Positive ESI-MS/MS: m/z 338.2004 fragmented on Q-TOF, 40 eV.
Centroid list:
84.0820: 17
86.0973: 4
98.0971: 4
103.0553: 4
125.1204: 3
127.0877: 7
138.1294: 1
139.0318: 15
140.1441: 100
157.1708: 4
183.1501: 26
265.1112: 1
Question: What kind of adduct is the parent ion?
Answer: [M+H]+
Question: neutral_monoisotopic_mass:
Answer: 337.1921
Question: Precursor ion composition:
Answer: C18H29ClN3O+
Question: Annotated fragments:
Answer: 183.1501 C10H19N2O+, 140.1441 C9H18N+, 139.0318 C8H8Cl+, 127.0877 C6H11N2O+, 84.0820 C5H10N+
Question: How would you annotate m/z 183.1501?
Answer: C10H19N2O+
Question: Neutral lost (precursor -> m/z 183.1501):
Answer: C8H10ClN
Question: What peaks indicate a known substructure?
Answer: 84.0820 = tetrahydropyridinium (piperidine type)
Question: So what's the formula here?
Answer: C18H28ClN3O
Question: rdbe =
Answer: 6
Question: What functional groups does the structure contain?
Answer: tertiary amine; urea; benzene ring; piperidine; aryl chloride
Question: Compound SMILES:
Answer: CC(C)CN1CCC(NC(=O)NC(C)c2ccccc2Cl)CC1
